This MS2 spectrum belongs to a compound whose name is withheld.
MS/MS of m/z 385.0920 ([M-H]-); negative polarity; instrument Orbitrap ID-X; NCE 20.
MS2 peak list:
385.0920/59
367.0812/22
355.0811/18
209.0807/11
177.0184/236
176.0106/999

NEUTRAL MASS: 386.1002
PRECURSOR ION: C20H17O8-
FORMULA: C20H18O8
SMILES: COc1cc(C2Oc3cc4oc(=O)ccc4cc3OC2CO)cc(OC)c1O
NAME: Moluccanin
REPORTED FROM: Aleurites moluccanus
